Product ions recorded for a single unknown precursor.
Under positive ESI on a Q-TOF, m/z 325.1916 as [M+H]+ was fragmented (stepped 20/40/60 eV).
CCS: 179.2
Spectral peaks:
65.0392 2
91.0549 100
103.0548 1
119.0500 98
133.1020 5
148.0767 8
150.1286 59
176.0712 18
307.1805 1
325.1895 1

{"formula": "C20H24N2O2", "smiles": "Cc1cccc(C(=O)NCC(=O)NC(C)CCc2ccccc2)c1", "name": "2-[(3-methylphenyl)formamido]-N-(4-phenylbutan-2-yl)acetamide"}
